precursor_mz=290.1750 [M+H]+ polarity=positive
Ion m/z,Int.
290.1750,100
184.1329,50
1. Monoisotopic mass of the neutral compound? 289.1678
2. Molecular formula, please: C17H23NO3
3. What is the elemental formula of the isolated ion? C17H24NO3+
4. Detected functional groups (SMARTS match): ester, methoxy, tertiary amine, benzene ring
5. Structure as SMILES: COC(=O)C1(CN2Cc3ccccc3OC(C)(C)C2)CC1
6. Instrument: Orbitrap ID-X
7. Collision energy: NCE 20
